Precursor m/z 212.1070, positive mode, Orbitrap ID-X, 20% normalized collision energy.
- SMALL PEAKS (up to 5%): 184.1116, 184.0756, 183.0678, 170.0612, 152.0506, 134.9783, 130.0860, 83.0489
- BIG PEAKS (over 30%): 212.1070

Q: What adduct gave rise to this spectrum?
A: [M+H-H2O]+
Q: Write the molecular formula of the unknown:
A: C14H15NO2
Q: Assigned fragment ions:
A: 184.0756 C12H10NO+
Q: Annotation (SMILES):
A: c1(C(=O)O)c(-c2ccccc2)cn(CC)c1C
